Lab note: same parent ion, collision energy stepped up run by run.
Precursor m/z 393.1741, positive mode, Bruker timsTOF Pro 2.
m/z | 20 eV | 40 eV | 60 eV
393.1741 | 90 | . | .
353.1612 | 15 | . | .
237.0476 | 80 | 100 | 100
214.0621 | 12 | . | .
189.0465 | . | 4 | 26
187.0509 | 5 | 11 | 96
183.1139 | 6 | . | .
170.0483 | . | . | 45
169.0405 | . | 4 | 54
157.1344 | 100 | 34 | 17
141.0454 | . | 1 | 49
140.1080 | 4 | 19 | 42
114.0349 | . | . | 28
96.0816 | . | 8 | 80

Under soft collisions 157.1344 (C8H17N2O+) leads; under hard collisions 237.0476 (C11H7F2N2O2+) leads.
Anyone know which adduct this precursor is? [M+H]+
Annotate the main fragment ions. 353.1612 C19H21N4O3+, 237.0476 C11H7F2N2O2+, 157.1344 C8H17N2O+, 140.1080 C8H14NO+, 96.0816 C6H10N+
Which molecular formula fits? C19H22F2N4O3
What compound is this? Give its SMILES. O=C(c1c[nH]nc1-c1cccc(OC(F)F)c1)N1CCCC(CCC(N)=O)C1
